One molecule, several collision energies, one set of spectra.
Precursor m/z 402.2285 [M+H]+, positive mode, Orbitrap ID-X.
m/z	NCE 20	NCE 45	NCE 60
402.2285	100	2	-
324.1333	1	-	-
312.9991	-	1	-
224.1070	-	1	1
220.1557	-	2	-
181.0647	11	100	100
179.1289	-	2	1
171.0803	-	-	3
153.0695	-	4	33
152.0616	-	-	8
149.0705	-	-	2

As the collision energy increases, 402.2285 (C24H28N5O+) gives way to 181.0647 (C13H9O+) as the dominant ion.
1. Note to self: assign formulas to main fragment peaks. 181.0647 C13H9O+, 153.0695 C12H9+
2. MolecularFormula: C24H27N5O
3. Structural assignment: CCNc1cc(C)nc(N2CCN(C(=O)c3ccc(-c4ccccc4)cc3)CC2)n1
